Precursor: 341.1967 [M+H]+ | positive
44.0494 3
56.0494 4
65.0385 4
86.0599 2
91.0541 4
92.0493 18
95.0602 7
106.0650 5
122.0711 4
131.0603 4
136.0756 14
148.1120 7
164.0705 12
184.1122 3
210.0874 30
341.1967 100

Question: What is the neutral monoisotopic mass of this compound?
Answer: 340.1899
Question: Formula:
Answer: C19H24N4O2
Question: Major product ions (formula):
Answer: 148.1120 C10H14N+; 136.0756 C8H10NO+; 131.0603 C8H7N2+; 122.0711 C6H8N3+; 106.0650 C7H8N+; 92.0493 C6H6N+; 91.0541 C7H7+; 56.0494 C3H6N+
Question: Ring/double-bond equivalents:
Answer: 10
Question: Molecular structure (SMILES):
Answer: CCCCc1ccc(NC(=O)c2ccc(N3CCOCC3)nn2)cc1
Question: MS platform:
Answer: Orbitrap ID-X, MSn scans merged into one pseudo-MS2
Question: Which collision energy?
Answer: stepped or merged NCE 20/40/60
